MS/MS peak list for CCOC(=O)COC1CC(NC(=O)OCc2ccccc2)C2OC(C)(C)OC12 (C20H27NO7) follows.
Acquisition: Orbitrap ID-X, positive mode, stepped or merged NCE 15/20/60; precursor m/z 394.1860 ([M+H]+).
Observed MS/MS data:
# tall (over 30%)
91.0539
# medium (5 to 30%)
85.0280; 154.0497; 228.0866; 286.1284; 292.1543; 336.1438; 350.1957
